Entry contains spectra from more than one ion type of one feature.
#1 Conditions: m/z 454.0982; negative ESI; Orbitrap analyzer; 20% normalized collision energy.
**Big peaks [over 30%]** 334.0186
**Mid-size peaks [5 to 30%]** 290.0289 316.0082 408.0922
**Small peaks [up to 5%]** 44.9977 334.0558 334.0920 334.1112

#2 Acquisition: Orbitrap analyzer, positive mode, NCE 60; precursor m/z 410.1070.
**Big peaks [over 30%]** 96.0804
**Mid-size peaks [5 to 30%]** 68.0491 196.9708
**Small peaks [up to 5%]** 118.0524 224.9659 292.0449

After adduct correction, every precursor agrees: 409.1000 from 454.0982 as [M+HCOO]-, 409.0997 from 410.1070 as [M+H]+.
Which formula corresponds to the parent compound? C18H24BrN3O3. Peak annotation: from the [M+HCOO]- precursor, 408.0922 C18H23BrN3O3-; 334.0186 C14H13BrN3O2-; 316.0082 C14H11BrN3O-; 290.0289 C13H13BrN3-. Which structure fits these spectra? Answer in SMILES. c1(N)cc(Br)ccc1NC(=O)C1C2CCC(C2)N1C(=O)OC(C)(C)C.
